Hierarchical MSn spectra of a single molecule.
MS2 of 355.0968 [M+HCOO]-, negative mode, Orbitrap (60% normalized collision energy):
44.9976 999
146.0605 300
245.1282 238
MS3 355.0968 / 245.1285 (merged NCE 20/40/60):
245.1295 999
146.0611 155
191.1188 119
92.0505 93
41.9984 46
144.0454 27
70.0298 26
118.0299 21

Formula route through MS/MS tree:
C15H19N2O6S-, minus CH2O4S gives C14H17N2O2-
{"formula": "C14H18N2O4S", "smiles": "c1c(C(=O)NCC(C)C)cccc1N1C(=O)CCS1(=O)=O", "name": "3-(1,1-dioxido-3-oxo-2-isothiazolidinyl)-N-isobutylbenzamide"}
